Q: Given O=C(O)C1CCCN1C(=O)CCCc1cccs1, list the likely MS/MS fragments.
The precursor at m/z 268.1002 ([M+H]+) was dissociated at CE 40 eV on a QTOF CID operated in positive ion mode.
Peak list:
Peak: 70.0656 / 155 C4H8N+
Peak: 85.0106 / 24 C4H5S+
Peak: 91.0547 / 119
Peak: 97.0111 / 999 C5H5S+
Peak: 111.0265 / 133 C6H7S+
Peak: 116.0711 / 192 C5H10NO2+
Peak: 125.0426 / 210 C7H9S+
Peak: 135.0267 / 254 C8H7S+
Peak: 153.0376 / 308 C8H9OS+
CCS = 156.1
